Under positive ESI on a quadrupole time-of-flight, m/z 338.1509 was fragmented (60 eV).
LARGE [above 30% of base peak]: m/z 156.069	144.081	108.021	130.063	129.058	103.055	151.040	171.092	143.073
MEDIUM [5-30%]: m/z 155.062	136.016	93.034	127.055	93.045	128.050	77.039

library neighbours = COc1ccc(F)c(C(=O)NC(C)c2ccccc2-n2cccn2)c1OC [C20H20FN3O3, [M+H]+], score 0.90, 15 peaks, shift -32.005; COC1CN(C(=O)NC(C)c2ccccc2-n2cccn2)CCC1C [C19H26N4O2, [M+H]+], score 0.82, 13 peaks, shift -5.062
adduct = [M+H]+
formula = C19H19N3O3
fragments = 171.092 C11H11N2+, 156.069 C10H8N2+, 155.062 C10H7N2+, 151.040 C8H7O3+, 129.058 C9H7N+, 128.050 C9H6N+, 103.055 C8H7+, 93.034 C6H5O+
diagnostic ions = 77.039 = phenyl
rdbe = 12
groups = amide; phenol; methoxy; benzene ring; pyrazole
smiles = COc1ccc(O)cc1C(=O)NC(C)c1ccccc1-n1cccn1
